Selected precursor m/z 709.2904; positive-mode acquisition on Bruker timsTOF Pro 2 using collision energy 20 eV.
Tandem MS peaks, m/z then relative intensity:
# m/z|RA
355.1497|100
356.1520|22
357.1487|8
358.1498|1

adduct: [2M+H]+
formula: C17H23FN2O3S
precursor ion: C34H47F2N4O6S2+
